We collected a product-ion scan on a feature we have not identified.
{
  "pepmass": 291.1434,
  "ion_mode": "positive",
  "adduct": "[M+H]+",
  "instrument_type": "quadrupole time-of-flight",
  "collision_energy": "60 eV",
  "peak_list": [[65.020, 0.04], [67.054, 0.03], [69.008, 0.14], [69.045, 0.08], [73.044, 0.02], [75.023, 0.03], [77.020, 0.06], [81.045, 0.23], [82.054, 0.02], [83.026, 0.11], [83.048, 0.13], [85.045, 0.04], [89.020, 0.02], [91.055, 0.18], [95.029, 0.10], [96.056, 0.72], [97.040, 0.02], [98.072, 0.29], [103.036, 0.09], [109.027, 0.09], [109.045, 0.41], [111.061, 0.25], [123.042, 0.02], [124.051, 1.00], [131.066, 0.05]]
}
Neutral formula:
C12H17F3N4O
What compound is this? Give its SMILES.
Cn1ccc(NC(=O)NC(C2CCCC2)C(F)(F)F)n1
